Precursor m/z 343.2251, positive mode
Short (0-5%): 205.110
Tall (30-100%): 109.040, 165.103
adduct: [M+H]+
neutral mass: 342.2168
formula: C18H26N6O
smiles: C(=O)(c1cnn(CCCC)c1C)N1CCCC(c2ccnc(N)n2)C1
instrument: Bruker timsTOF Pro 2
collision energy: 40 eV
ccs: 185.1
